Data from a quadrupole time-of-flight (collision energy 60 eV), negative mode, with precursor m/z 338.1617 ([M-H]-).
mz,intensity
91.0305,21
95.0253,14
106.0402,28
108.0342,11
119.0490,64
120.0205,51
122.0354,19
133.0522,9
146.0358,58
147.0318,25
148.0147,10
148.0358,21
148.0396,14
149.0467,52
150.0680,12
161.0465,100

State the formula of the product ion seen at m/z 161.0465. C7H5N4O-. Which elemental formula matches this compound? C18H21N5O2. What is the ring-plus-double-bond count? 11. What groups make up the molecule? amide, aniline nitrogen, benzene ring, pyrimidine. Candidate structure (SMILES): CCN(CC(=O)Nc1c(C)cccc1C)c1ncnc2onc(C)c12.
